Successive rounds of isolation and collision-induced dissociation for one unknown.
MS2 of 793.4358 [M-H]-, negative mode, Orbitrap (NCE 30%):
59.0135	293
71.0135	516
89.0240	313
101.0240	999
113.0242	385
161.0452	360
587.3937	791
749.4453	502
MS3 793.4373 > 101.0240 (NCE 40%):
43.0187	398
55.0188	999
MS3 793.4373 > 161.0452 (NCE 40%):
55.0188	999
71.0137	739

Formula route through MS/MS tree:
C42H65O14- -(C38H60O11)-> C4H5O3-
C42H65O14- -(C36H56O9)-> C6H9O5-
So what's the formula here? C42H66O14
How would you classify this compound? Terpene glycosides
NPClassifier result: Terpenoids > Triterpenoids > Ursane and Taraxastane triterpenoids
Molecular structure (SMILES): CC1CCC2(C(=O)O)CCC3(C(=O)O)C(=CCC4C5(C)CCC(OC6OC(C)C(OC7OC(CO)C(O)C(O)C7O)C(O)C6O)C(C)(C)C5CCC43C)C2C1C
Typical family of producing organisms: Rubiaceae
